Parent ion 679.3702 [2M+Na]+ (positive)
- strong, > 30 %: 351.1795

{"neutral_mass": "328.1899", "formula": "C18H24N4O2", "instrument": "Bruker timsTOF Pro 2", "collision_energy": "stepped 20/40/60 eV", "ccs": "268.2"}
